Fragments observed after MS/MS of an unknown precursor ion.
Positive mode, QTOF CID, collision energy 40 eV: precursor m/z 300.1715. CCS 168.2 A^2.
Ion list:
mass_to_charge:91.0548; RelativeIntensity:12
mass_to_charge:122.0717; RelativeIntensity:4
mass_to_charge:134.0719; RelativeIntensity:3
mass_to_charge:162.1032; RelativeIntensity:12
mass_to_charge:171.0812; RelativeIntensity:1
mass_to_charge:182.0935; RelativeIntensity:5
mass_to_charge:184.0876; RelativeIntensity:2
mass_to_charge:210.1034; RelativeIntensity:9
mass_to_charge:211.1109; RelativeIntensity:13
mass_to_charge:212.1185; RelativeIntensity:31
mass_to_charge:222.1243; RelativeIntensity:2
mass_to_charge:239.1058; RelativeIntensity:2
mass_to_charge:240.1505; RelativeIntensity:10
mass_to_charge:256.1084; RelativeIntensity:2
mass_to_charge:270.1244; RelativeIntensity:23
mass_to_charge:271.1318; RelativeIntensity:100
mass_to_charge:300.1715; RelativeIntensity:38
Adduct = [M+H]+
Neutral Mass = 299.1634
Precursor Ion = C17H22N3O2+
Fragments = 271.1318 C15H17N3O2+, 270.1244 C15H16N3O2+, 240.1505 C15H18N3+, 212.1185 C13H14N3+, 210.1034 C13H12N3+, 182.0935 C8H12N3O2+, 162.1032 C9H12N3+, 91.0548 C7H7+
Neutral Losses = C4H8O2 (C4H8O2) to 212.1185
Diagnostic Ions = 91.0548 = benzyl/tropylium
Formula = C17H21N3O2
Rdbe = 9
Groups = ester; methoxy; benzene ring
Smiles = CCC(c1ccccc1)c1nnc2n1CCC(C(=O)OC)C2
